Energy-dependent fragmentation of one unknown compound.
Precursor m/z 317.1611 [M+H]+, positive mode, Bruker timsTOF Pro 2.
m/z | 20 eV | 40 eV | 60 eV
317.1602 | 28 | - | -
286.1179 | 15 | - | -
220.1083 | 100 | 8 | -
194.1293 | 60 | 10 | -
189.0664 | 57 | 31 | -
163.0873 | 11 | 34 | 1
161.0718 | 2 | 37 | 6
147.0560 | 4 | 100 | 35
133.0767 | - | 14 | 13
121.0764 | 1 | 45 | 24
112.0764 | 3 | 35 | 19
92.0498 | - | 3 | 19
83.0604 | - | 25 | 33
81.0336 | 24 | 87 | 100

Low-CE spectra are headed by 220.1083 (C11H14N3O2+); high-CE spectra are headed by 81.0336 (C5H5O+).
Annotate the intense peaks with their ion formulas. 286.1179 C15H16N3O3+, 220.1083 C11H14N3O2+, 194.1293 C10H16N3O+, 189.0664 C10H9N2O2+, 163.0873 C9H11N2O+, 161.0718 C9H9N2O+, 147.0560 C8H7N2O+, 133.0767 C8H9N2+
Based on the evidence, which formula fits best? C16H20N4O3
Q: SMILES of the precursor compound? CN1C(=O)CCC(C(=O)NCc2ccco2)C1c1ccnn1C
Library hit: (2S,3S)-N-[(furan-2-yl)methyl]-1-methyl-2-(1-methyl-1H-pyrazol-5-yl)-6-oxopiperidine-3-carboxamide
